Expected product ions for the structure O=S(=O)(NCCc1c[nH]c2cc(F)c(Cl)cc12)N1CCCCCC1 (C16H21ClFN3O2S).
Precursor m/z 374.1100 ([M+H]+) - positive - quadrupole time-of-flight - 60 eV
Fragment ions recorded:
over 30% at m/z 161.064.
5 to 30% at m/z 160.056, 182.017, 196.033.
up to 5% at m/z 133.045, 134.052, 135.049.
CCS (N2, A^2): 172.7
